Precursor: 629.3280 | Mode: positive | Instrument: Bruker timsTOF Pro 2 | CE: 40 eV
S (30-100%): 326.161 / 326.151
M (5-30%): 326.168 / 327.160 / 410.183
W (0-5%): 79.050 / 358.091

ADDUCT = [2M+Na]+
FORMULA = C15H21N5O2
GROUPS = amide; pyridine
SMILES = CC(C)COc1ncccc1C(=O)NCCc1nncn1C
